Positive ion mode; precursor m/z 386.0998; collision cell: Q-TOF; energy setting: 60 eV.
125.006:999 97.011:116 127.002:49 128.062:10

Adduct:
[M+H]+
Neutral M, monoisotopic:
385.0919
Write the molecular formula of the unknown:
C19H19N3O2S2
Fragmentation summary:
125.006 C6H5OS+, 97.011 C5H5S+
Enter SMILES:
CC(=O)NCCc1ccc(-c2csc(NC(=O)c3ccc(C)s3)n2)cc1
